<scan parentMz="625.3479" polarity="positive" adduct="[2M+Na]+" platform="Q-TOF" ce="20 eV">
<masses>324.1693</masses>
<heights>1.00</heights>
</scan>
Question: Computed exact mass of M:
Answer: 301.1790
Question: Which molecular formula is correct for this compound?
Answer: C17H23N3O2
